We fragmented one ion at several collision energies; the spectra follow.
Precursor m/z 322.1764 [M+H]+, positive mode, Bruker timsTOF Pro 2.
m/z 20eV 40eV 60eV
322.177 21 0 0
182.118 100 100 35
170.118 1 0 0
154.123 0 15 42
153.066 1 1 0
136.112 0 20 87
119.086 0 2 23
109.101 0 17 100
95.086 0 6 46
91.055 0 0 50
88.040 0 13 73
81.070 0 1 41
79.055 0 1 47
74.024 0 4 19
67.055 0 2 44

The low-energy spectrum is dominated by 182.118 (C10H16NO2+), the high-energy spectrum by 109.101 (C8H13+).
Q: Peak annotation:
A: 182.118 C10H16NO2+, 154.123 C9H16NO+, 136.112 C9H14N+, 119.086 C9H11+, 109.101 C8H13+, 95.086 C7H11+, 91.055 C7H7+, 88.040 C3H6NO2+
Q: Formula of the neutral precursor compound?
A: C16H23N3O4
Q: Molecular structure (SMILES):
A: Cc1cc(NC(=O)CCN2C(C(=O)O)CC3CCCCC32)no1
Q: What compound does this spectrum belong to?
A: 1-{2-[(5-methyl-1,2-oxazol-3-yl)carbamoyl]ethyl}-octahydro-1H-indole-2-carboxylic acid
